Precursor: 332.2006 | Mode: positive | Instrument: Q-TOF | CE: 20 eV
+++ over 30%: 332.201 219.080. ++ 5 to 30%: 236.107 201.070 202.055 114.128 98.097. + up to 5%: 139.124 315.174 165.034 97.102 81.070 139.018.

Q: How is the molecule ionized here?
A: [M+H]+
Q: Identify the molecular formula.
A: C15H29N3O3S
Q: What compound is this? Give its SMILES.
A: CC1CCC(NS(=O)(=O)CC(=O)N2CCC(N)CC2C)CC1
